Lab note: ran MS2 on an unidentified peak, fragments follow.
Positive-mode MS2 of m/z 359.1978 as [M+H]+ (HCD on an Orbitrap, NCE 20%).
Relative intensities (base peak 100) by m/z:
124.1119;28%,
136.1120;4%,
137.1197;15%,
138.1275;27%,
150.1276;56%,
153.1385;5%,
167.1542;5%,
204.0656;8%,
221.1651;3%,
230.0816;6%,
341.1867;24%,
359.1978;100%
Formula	C20H26N2O4
Smiles	C(C)(Oc1ccc2c(c1)OCO2)C(=O)N1CC(N2CC3CCCC3C2)C1
